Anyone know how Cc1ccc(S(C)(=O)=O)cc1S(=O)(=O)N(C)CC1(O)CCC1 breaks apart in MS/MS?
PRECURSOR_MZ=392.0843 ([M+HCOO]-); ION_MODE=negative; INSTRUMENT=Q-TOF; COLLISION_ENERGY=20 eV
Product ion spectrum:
pk 169.0321 5 C8H9O2S-
pk 185.0276 64
pk 211.0798 3
pk 232.9941 53 C8H9O4S2-
pk 254.0837 9
pk 262.0214 36 C9H12NO4S2-
pk 267.0931 8
pk 282.1165 70
pk 346.0779 100 C14H20NO5S2-
pk 392.0849 3
